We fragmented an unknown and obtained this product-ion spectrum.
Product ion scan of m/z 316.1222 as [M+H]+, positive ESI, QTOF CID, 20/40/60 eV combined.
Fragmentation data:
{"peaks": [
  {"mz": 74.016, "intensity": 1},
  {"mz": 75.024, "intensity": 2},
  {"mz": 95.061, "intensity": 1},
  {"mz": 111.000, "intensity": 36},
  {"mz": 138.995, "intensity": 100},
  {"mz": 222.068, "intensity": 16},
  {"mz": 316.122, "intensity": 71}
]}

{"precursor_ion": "C17H19ClN3O+", "fragments": "222.068 C12H13ClNO+, 138.995 C7H4ClO+, 111.000 C6H4Cl+", "formula": "C17H18ClN3O", "smiles": "O=C(c1ccc(Cl)cc1)N1CCC(Nc2cccnc2)CC1"}
